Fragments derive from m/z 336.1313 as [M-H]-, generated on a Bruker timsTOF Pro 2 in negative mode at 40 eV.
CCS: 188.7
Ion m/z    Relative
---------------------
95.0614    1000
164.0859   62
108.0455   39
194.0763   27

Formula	C15H20FN5OS
Fragments	108.0455 C6H6NO-; 95.0614 C5H7N2-
Rdbe	8
Smiles	Cc1cc(CC(=O)NCC2CC(F)CN2Cc2nccs2)n[nH]1
